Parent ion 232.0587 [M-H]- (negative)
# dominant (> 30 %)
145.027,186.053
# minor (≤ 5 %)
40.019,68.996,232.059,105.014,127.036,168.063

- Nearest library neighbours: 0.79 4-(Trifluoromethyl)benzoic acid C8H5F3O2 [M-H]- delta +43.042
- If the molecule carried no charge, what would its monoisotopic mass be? 233.0664
- Which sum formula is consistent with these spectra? C10H10F3NO2
- Characteristic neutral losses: CH2O2 (formic acid (or H2O + CO)) to 186.053
- Identity: 2-amino-2-[3-(trifluoromethyl)phenyl]propanoic acid
- Enter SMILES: CC(N)(C(=O)O)c1cccc(C(F)(F)F)c1
- Instrument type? Orbitrap ID-X, MSn scans merged into one pseudo-MS2
- Energy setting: stepped or merged NCE 15/20/40/60
